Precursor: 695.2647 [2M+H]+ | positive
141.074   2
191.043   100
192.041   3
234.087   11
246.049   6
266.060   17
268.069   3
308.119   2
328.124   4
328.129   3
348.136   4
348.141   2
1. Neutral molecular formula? C15H20F3N3OS
2. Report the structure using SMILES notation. CCn1cc(C(=O)N2CCSC3CCCCC32)c(C(F)(F)F)n1
3. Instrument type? Bruker timsTOF Pro 2
4. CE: 60 eV
5. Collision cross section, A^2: 248.4
